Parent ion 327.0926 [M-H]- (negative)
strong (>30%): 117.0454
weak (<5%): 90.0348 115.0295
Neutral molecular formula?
C16H16N4O2S
How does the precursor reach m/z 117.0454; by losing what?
C9H10N2O2S
Please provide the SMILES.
c1sc(C(C)C)nc1CNC(=O)C(=O)Nc1ccc(C#N)cc1
Substance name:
N'-(4-cyanophenyl)-N-{[2-(propan-2-yl)-1,3-thiazol-4-yl]methyl}ethanediamide
Instrument:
Bruker timsTOF Pro 2
Energy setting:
60 eV
CCS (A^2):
189.0
